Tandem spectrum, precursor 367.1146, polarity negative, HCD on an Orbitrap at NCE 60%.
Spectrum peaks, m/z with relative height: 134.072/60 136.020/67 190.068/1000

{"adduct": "[M+Cl]-", "formula": "C17H18F2N4O", "precursor_ion": "C17H18ClF2N4O-", "smiles": "Cc1ccc(N2CCCC(C(=O)Nc3ccc(F)cc3F)C2)nn1", "name": "N-(2,4-difluorophenyl)-1-(6-methylpyridazin-3-yl)piperidine-3-carboxamide"}
